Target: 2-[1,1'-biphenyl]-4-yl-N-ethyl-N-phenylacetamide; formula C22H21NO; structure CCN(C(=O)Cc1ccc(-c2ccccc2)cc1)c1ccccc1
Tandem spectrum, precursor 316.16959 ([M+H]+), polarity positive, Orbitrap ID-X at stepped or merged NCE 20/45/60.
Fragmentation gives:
m/z	INTENSITY [%]	Annotation
93.05699	5.7	C6H7N+
94.06481	12.2	C6H8N+
120.04408	2.6	C7H6NO+
120.08050	9.2	C8H10N+
122.09616	39.2	C8H12N+
152.06193	2.8	C12H8+
165.07002	2.7	C13H9+
167.08543	78.7	C13H11+
316.16926	100.0	C22H22NO+
